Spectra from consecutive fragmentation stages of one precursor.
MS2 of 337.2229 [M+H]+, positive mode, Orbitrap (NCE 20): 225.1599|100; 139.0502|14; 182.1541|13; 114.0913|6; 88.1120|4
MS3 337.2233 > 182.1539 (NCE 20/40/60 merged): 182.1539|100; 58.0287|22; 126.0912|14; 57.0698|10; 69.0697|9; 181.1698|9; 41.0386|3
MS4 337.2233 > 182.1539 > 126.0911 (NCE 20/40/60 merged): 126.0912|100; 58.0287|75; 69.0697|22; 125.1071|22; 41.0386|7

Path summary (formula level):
C17H29N4O3+ -(C6H9N3O2)-> C11H20NO+ -(C4H8)-> C7H12NO+
- What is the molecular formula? C17H28N4O3
- Output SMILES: CCCCN(C)C(=O)C1CCN(C(=O)c2cn(C)c(=O)n2C)CC1
